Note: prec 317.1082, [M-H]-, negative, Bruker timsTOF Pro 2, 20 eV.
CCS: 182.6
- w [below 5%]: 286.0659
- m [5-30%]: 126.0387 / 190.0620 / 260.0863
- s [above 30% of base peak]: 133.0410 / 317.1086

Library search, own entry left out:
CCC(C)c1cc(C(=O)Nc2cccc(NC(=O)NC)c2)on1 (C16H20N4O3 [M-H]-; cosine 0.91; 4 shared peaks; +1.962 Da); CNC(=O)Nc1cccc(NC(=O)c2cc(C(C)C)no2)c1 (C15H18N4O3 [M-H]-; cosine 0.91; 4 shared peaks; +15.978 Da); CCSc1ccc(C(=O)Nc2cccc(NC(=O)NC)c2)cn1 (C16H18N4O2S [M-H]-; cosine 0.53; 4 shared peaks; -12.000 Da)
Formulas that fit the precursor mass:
C15H15F5N2 (-0.2 ppm), C15H18N4O2S (+1.4 ppm), C14H23Cl2F3 (+8.1 ppm), C11H20F2O8 (+9.0 ppm); 58 CHNOPSFCl formulas within 10 ppm
Elemental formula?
C15H18N4O2S
Calculate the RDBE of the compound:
9
Functional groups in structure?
amide; urea; benzene ring; thiazole
Deduced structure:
CCCc1ncc(C(=O)Nc2cccc(NC(=O)NC)c2)s1
